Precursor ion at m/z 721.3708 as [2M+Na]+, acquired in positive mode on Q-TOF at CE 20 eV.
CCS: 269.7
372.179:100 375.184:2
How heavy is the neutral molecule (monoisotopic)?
349.1903
Formula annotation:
C20H23N5O
RDBE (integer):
12
